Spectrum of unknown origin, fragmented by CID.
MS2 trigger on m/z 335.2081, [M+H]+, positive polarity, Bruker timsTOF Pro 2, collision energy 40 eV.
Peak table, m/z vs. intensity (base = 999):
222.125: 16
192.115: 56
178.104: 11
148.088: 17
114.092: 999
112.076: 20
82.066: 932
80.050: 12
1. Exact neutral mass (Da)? 334.2005
2. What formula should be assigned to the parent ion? C17H27N4O3+
3. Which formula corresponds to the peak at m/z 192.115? C10H14N3O+
4. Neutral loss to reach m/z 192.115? C7H13NO2
5. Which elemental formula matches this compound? C17H26N4O3
6. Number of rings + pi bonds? 7
7. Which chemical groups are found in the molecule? amide, methoxy, tertiary amine, aniline nitrogen, pyridine, morpholine, pyrrolidine
8. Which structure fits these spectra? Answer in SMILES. COC1CC(C(=O)NCc2ccnc(N3CCOCC3)c2)N(C)C1
9. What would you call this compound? (2S,4S)-4-methoxy-1-methyl-N-{[2-(morpholin-4-yl)pyridin-4-yl]methyl}pyrrolidine-2-carboxamide
